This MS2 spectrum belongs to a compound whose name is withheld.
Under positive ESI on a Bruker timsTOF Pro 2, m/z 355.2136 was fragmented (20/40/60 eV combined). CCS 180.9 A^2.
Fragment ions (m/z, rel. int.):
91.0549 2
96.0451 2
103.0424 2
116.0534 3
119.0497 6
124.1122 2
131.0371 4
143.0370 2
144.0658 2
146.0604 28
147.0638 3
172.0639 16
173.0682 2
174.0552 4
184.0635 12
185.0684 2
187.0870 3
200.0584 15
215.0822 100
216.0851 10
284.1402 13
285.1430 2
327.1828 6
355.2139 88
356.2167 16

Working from [M+H]+: M = 355.2136 - 1.0073 = 354.2063 Da.
10 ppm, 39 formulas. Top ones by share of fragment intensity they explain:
C12H28ClFN8O +1.3 ppm, 53%
C11H28FN8O2P +1.8 ppm, 58%
C20H26N4O2 +2.1 ppm, 83%
C17H30ClF3N2 +3.8 ppm, 57%
Looks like C20H26N4O2 is the answer: fragments fit, +2.1 ppm, RDBE 10.
Interpretation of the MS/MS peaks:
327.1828 C18H23N4O2+, loss of ethylene (C2H4)
284.1402 C16H18N3O2+, loss of pyrrolidine (C4H9N)
215.0822 C12H11N2O2+, loss of C8H16N2
200.0584 C11H8N2O2+, loss of C9H19N2
187.0870 C11H11N2O+, loss of C9H16N2O
184.0635 C11H8N2O+, loss of C9H19N2O
172.0639 C10H8N2O+, loss of C10H19N2O
Fragment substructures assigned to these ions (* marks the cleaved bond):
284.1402 *C1CCN(C(=O)c2cc(C)n(-c3ccc(OC)cc3)n2)C1
215.0822 *C(=O)c1cc(C)n(-c2ccc(OC)cc2)n1
187.0870 *c1cc(C)n(-c2ccc(OC)cc2)n1
184.0635 *C(=O)c1cc(C)n(-c2ccc(*)cc2)n1
We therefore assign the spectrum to COc1ccc(-n2nc(C(=O)N3CCC(N4CCCC4)C3)cc2C)cc1, a compound of formula C20H26N4O2.
Stereoisomers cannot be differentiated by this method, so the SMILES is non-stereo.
